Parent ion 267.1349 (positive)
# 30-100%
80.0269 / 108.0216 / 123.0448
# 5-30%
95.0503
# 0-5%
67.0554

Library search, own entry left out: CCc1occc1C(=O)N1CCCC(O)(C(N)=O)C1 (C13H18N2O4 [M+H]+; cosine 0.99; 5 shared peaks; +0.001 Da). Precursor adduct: [M+H]+. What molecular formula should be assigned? C13H18N2O4. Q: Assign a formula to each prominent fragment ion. 123.0448 C7H7O2+, 108.0216 C6H4O2+, 80.0269 C5H4O+. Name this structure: 1-(2-ethylfuran-3-carbonyl)-4-hydroxypiperidine-4-carboxamide. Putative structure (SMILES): CCc1occc1C(=O)N1CCC(O)(C(N)=O)CC1. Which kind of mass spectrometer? Bruker timsTOF Pro 2. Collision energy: 60 eV.
